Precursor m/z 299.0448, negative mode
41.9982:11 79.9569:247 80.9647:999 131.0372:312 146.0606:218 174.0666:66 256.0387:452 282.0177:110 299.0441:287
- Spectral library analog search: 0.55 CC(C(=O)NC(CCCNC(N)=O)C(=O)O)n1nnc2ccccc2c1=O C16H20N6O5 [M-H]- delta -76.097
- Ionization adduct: [M-H]-
- Monoisotopic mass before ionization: 300.0528
- MolecularFormula: C10H12N4O5S
- Write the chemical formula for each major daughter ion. 282.0177 C10H8N3O5S-; 256.0387 C9H10N3O4S-; 174.0666 C9H8N3O-; 146.0606 C9H8NO-; 80.9647 HO3S-; 79.9569 O3S-
- Suggested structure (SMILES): CN1c2cc(O)c(N=NC(N)=O)cc2CC1S(=O)(=O)O
- So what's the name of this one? Carbazochrome sulfonic acid
- Instrument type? Orbitrap ID-X, MSn scans merged into one pseudo-MS2
- Energy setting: stepped or merged NCE 20/30/40/60
